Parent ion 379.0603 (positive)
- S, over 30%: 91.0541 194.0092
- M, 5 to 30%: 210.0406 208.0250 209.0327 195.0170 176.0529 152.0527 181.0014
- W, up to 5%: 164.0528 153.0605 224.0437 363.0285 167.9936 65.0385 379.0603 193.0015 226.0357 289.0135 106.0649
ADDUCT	[M+H]+
NEUTRAL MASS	378.0530
FORMULA	C17H18N2O2S3
FRAGMENTS	210.0406 C10H12NS2+, 194.0092 C9H8NS2+, 91.0541 C7H7+
DIAGNOSTIC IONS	91.0541 = benzyl/tropylium
NAME	N-BENZYL-4-[4-(PROPAN-2-YL)-1,3-THIAZOL-2-YL]THIOPHENE-2-SULFONAMIDE
SMILES	CC(C)c1csc(-c2csc(S(=O)(=O)NCc3ccccc3)c2)n1
INSTRUMENT	Orbitrap ID-X
COLLISION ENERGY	NCE 60
